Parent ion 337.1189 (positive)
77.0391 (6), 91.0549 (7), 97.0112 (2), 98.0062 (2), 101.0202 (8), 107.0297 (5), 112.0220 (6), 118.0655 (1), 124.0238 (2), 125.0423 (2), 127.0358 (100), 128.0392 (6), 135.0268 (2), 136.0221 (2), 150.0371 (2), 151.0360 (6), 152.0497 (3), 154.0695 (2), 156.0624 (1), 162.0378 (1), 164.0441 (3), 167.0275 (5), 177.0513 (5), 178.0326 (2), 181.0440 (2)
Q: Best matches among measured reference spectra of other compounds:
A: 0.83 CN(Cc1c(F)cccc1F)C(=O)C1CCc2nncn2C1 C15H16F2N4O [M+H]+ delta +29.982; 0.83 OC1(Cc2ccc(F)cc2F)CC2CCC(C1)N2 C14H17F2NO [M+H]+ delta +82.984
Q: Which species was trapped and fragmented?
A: [M+H]+
Q: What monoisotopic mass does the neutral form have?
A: 336.1108
Q: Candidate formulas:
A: C17H18F2N2OS (+2.5 ppm), C9H22FN2O8P (+5.5 ppm), C20H17FN2S (+5.9 ppm), C11H18ClF5N4 (-7.1 ppm); 79 CHNOPSFCl formulas within 10 ppm
Q: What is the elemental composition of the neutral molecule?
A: C17H18F2N2OS
Q: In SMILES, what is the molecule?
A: CN(Cc1ccc(F)c(F)c1)C(=O)c1scnc1C1CCCC1
Q: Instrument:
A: Bruker timsTOF Pro 2
Q: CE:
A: 60 eV
Q: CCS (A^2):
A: 177.6
